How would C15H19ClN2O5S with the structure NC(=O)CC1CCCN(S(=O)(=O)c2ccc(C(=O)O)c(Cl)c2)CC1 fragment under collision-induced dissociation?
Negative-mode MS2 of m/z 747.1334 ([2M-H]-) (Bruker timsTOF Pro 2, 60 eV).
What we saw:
big peaks, over 30% at m/z 329.073 [C14H18ClN2O3S-].
mid-size peaks, 5 to 30% at m/z 174.963 [C6H4ClO2S-] 312.046 [C14H15ClNO3S-].
CCS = 251.3
